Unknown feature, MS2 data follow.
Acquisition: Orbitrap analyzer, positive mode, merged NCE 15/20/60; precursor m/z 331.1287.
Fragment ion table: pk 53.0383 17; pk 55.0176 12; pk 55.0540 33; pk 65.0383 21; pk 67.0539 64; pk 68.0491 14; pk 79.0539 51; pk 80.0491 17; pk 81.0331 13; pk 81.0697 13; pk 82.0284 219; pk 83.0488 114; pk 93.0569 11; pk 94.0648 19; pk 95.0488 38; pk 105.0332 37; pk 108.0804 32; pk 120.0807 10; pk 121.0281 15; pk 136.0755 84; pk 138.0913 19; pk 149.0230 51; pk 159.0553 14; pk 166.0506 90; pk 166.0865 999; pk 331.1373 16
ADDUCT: [M+H]+
FORMULA: C17H18N2O5
SMILES: Cc1cc(C2(NC(=O)c3cccc(C(=O)O)c3)CCOCC2)on1
